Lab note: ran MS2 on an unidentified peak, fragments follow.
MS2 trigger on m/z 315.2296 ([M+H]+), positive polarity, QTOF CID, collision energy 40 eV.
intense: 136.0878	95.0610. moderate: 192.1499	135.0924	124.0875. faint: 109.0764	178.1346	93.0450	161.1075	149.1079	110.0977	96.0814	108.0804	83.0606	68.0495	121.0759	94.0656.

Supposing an [M+H]+ ion, M works out to 315.2296 - 1.0073 = 314.2223 Da.
My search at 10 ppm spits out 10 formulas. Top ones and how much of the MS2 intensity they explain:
C17H26N6 +1.4 ppm, 98%
C14H27FN6O -2.3 ppm, 97%
C14H30N6S -9.4 ppm, 97%
Top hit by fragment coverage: C17H26N6 [+1.4 ppm, RDBE 8]
Fragment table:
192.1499 C11H18N3+, loss of C6H9N3
136.0878 C7H10N3+, loss of C10H17N3
135.0924 C8H11N2+, loss of C9H16N4
124.0875 C6H10N3+, loss of C11H17N3
95.0610 C5H7N2+, loss of C12H20N4
Q: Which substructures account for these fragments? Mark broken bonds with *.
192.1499 *CC1CCCN(C)C1c1cnn(C)c1
136.0878 *CN(C)c1cc(C)ncn1
124.0875 *N(C)c1cc(C)ncn1
95.0610 *c1cc(C)ncn1
This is N,6-dimethyl-N-{[(2R,3S)-1-methyl-2-(1-methyl-1H-pyrazol-4-yl)piperidin-3-yl]methyl}pyrimidin-4-amine (C17H26N6): Cc1cc(N(C)CC2CCCN(C)C2c2cnn(C)c2)ncn1
